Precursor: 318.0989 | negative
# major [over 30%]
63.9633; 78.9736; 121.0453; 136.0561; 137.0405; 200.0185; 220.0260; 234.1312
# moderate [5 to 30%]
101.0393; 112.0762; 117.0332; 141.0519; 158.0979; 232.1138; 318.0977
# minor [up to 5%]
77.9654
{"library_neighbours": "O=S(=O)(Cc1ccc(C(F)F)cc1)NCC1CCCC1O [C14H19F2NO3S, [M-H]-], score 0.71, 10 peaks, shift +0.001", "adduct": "[M-H]-", "candidate_formulas": "C14H19F2NO3S (+2.5 ppm), C10H18N5O5P (+5.1 ppm), C10H19F2NO8 (-5.3 ppm), C20H17NOS (+9.7 ppm); 52 CHNOPSFCl formulas within 10 ppm", "formula": "C14H19F2NO3S", "precursor_ion": "C14H18F2NO3S-", "fragments": "220.0260 C8H8F2NO2S-, 200.0185 C8H7FNO2S-, 141.0519 C8H7F2-, 121.0453 C8H6F-, 112.0762 C6H10NO-, 101.0393 C8H5-, 78.9736 HNO2S-, 63.9633 O2S-", "smiles": "O=S(=O)(Cc1ccc(C(F)F)cc1)NC1CCCCC1O", "instrument": "Bruker timsTOF Pro 2", "collision_energy": "40 eV", "ccs": "171.6"}
